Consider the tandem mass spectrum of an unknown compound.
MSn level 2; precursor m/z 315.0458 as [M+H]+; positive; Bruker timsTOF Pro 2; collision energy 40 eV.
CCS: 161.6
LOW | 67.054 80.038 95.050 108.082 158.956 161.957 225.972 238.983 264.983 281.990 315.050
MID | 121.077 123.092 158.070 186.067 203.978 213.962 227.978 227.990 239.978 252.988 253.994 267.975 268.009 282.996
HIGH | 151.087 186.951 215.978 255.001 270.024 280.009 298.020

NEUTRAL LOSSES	H3N (ammonia) to 298.020; CH3NO (formamide (or NH3 + CO)) to 270.024
FORMULA	C11H15BrN4O2
SMILES	C1(C)CN(c2ncc(Br)c(OC)n2)CC1C(N)=O
NAME	(3S,4S)-1-(5-bromo-4-methoxypyrimidin-2-yl)-4-methylpyrrolidine-3-carboxamide
